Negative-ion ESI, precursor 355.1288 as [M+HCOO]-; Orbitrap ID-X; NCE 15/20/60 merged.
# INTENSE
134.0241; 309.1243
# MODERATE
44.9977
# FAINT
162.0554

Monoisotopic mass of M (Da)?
310.1317
Which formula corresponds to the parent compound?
C18H18N2O3
Elemental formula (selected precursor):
C19H19N2O5-
Mass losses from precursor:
CH2O2 (formic acid from the adduct) to 309.1243
Annotated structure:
Cc1cc(C)cc(NC(=O)CCn2c(=O)oc3ccccc32)c1
